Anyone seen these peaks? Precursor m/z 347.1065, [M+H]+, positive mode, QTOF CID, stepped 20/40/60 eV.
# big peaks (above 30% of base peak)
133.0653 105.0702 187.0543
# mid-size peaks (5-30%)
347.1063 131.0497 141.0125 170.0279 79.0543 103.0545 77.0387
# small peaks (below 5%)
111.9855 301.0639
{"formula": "C17H18N2O4S", "smiles": "CCOC(=O)c1csc(CNC(=O)C2CCOc3ccccc32)n1"}
